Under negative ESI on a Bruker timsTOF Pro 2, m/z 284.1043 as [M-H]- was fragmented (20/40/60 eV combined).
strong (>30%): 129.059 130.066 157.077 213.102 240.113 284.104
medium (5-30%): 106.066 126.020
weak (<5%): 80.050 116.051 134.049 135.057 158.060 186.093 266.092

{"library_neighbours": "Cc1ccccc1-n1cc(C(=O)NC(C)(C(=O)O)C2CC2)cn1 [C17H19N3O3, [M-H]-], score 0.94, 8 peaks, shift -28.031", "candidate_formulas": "C15H15N3O3 (+0.8 ppm), C10H18F3N3OS (-2.4 ppm), C7H20ClN7OS (-8.0 ppm), C10H21FNO5P (-9.0 ppm); 29 CHNOPSFCl formulas within 10 ppm", "formula": "C15H15N3O3", "fragments": "240.113 C14H14N3O-; 157.077 C10H9N2-; 126.020 C5H4NO3-", "rdbe": "10", "smiles": "c1cccc(-n2cc(C(=O)NC3(C(=O)O)CC3)cn2)c1C", "name": "1-[1-(2-methylphenyl)-1H-pyrazole-4-amido]cyclopropane-1-carboxylic acid"}
